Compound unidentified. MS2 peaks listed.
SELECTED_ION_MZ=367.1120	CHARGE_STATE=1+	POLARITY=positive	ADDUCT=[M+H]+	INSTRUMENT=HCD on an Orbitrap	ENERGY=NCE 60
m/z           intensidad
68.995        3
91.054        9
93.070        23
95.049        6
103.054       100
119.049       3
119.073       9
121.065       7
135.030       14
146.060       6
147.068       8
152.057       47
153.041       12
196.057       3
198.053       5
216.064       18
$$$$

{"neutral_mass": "366.1052", "formula": "C15H13F3N6O2", "smiles": "Nc1nc(OCc2ccc(CNC(=O)C(F)(F)F)cc2)c2[nH]cnc2n1"}
